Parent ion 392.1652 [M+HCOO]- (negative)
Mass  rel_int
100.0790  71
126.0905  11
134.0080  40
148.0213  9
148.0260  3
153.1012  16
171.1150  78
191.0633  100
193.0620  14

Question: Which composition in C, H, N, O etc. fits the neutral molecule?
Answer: C18H25N3O2S
Question: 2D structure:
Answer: CC(NC(=O)C(C)(C)C)C(=O)NCCCc1nc2ccccc2s1
Question: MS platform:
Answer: Bruker timsTOF Pro 2
Question: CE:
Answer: 60 eV
Question: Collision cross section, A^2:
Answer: 200.0
